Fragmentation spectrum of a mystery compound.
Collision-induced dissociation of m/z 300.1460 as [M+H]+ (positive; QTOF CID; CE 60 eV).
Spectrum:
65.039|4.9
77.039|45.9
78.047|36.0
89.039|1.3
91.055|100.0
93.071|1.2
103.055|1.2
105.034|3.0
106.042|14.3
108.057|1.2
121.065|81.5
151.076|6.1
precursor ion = C15H18N5O2+
formula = C15H17N5O2
smiles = COc1ccc(CN(C)c2ccc3nncn3n2)c(OC)c1
